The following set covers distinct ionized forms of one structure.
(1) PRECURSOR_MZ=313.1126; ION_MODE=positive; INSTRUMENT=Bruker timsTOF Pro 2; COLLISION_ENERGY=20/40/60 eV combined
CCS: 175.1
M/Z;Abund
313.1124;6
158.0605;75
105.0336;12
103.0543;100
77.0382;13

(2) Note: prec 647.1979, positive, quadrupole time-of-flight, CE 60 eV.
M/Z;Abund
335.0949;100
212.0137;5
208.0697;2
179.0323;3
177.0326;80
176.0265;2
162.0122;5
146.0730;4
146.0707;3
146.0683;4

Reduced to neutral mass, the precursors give 312.1053 from 313.1126 as [M+H]+; 312.1043 from 647.1979 as [2M+Na]+.
Suggest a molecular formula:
C16H16N4OS
Fragment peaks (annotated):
from the [M+H]+ precursor, 158.0605 C10H8NO+, 77.0382 C6H5+
Q: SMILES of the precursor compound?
Cc1nnc(SCc2ncc(-c3ccccc3)o2)n1C1CC1
